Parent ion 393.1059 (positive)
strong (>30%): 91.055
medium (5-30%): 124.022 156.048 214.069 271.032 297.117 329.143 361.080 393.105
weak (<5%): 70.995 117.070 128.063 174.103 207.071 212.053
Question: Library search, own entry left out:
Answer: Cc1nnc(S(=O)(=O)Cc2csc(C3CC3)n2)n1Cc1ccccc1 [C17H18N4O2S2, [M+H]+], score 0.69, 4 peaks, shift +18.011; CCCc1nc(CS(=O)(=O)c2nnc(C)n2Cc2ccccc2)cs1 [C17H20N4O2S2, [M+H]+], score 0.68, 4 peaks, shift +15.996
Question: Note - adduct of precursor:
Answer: [M+H]+
Question: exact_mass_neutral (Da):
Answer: 392.0977
Question: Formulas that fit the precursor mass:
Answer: C22H17FN2O2S (-2.2 ppm), C17H20N4O3S2 (+2.4 ppm), C11H21N8O2PS2 (+5.0 ppm), C16H15F2N6O2P (+6.1 ppm), C9H19ClF2N8O3S (+7.3 ppm); 188 CHNOPSFCl formulas within 10 ppm
Question: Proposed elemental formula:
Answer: C17H20N4O3S2
Question: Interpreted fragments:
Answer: 361.080 C16H17N4O2S2+, 124.022 C6H6NS+, 91.055 C7H7+
Question: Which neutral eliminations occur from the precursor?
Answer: CH4O (methanol) to 361.080
Question: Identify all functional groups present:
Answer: sulfone, methoxy, benzene ring, thiazole
Question: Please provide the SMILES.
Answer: COC(C)c1nc(CS(=O)(=O)c2nnc(C)n2Cc2ccccc2)cs1
Question: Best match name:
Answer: 4-benzyl-3-{[2-(1-methoxyethyl)-1,3-thiazol-4-yl]methanesulfonyl}-5-methyl-4H-1,2,4-triazole
Question: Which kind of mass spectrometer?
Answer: Bruker timsTOF Pro 2
Question: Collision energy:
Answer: stepped 20/40/60 eV
Question: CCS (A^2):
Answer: 265.3
